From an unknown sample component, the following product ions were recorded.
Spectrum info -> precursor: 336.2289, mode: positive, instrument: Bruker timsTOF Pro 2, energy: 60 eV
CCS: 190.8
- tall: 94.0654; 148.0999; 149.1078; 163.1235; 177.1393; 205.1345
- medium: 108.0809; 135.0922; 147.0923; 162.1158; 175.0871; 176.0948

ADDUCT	[M+H]+
FORMULA	C18H29N3O3
SMILES	CCC(C)c1nc(C)c(CC(=O)N2CCC(O)(CO)CC2)c(C)n1
NAME	2-[2-(butan-2-yl)-4,6-dimethylpyrimidin-5-yl]-1-[4-hydroxy-4-(hydroxymethyl)piperidin-1-yl]ethan-1-one
